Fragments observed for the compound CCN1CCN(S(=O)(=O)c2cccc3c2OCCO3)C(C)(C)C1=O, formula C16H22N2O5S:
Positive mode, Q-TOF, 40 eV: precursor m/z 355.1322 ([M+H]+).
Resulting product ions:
+++ (30-100%):
140.108 [C8H14NO+]
++ (5-30%):
107.013 [C6H3O2+] 135.045 [C8H7O2+] 139.124 [C8H15N2+] 183.012 [C8H7O3S+] 199.006 [C8H7O4S+]
+ (0-5%):
112.076 [C6H10NO+] 113.108 [C6H13N2+]
